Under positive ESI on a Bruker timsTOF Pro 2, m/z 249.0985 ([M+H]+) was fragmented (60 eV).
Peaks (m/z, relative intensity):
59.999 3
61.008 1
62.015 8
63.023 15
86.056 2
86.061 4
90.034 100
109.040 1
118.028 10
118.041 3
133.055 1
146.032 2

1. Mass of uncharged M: 248.0909
2. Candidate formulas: C11H12N4O3 (+1.1 ppm), C9H14F2N4S (+2.0 ppm), C8H16ClF3N2O (+3.6 ppm), C9H9FN8 (-8.9 ppm); 15 CHNOPSFCl formulas within 10 ppm
3. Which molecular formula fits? C11H12N4O3
4. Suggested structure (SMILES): O=C(O)CCCNC(=O)c1ccc2[nH]nnc2c1
5. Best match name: 4-[(1H-1,2,3-benzotriazol-5-yl)formamido]butanoic acid
